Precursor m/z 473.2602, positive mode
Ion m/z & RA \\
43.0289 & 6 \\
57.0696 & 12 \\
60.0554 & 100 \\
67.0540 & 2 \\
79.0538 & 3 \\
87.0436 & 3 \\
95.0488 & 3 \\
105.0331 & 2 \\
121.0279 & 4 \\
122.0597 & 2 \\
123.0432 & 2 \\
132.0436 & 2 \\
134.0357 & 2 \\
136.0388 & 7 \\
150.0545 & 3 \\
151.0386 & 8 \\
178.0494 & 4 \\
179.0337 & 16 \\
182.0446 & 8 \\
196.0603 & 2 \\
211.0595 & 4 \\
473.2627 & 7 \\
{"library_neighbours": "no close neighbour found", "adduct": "[M+H]+", "formula": "C21H36N4O8", "fragments": "151.0386 C8H7O3+; 60.0554 CH6N3+; 57.0696 C4H9+", "diagnostic_ions": "57.0696 = butyl cation", "class": "Lipids and lipid-like molecules > Fatty Acyls > Fatty acid esters", "smiles": "C1(C(=O)O)=CC(N=C(N)N)C(NC(C)=O)C(C(OC)C(O)COC(=O)CCCCCCC)O1", "name": "Laninamivir octanoate", "instrument": "Orbitrap ID-X", "collision_energy": "NCE 20/30/60 merged"}
